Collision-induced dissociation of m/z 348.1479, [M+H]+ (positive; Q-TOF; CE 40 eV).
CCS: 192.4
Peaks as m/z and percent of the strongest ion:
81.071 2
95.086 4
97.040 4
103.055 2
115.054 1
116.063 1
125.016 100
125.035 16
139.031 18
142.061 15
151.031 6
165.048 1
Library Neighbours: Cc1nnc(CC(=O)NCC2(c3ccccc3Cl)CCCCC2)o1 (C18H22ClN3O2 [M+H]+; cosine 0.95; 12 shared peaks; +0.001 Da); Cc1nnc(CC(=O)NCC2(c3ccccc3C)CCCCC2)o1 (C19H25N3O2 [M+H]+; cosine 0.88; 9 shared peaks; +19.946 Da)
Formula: C18H22ClN3O2
Groups: amide; benzene ring; aryl chloride
Smiles: Cc1nnc(CC(=O)NC(c2cccc(Cl)c2)C2CCCCC2)o1
